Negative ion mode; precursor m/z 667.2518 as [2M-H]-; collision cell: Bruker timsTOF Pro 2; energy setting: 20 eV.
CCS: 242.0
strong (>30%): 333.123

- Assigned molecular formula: C16H14N8O
